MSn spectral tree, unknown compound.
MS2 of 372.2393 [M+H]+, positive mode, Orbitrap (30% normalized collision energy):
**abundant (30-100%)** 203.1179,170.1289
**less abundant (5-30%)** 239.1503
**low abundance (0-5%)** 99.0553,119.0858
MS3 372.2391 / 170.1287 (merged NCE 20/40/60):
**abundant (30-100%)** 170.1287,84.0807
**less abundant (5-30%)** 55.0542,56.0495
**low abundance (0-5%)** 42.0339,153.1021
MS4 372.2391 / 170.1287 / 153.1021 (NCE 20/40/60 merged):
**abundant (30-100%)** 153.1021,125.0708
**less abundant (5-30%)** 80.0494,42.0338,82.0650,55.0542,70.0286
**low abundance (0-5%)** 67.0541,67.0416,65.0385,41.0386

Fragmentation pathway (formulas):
C20H30N5O2+, minus C12H14N2O gives C8H16N3O+, minus H3N gives C8H13N2O+
{"formula": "C20H29N5O2", "smiles": "C1(=O)NCCN1C1CCN(C(=O)NCCN2CCc3ccccc3C2)CC1"}
